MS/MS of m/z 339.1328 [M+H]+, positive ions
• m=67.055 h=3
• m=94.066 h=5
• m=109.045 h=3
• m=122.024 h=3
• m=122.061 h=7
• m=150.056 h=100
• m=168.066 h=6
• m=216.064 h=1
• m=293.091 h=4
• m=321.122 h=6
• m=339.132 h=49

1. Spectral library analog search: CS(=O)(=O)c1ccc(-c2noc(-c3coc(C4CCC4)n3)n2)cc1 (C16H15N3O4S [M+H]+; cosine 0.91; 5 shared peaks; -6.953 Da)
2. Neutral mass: 338.1242
3. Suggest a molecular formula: C17H17F3N2O2
4. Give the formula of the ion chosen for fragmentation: C17H18F3N2O2+
5. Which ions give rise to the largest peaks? 321.122 C17H16F3N2O+; 293.091 C15H12F3N2O+; 150.056 C8H8NO2+
6. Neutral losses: H2O (water) to 321.122
7. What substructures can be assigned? amide, benzene ring, trifluoromethyl
8. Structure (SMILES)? O=C(Nc1ccc(CCC(F)(F)F)cc1)c1coc(C2CCC2)n1
9. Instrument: Bruker timsTOF Pro 2
10. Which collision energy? stepped 20/40/60 eV
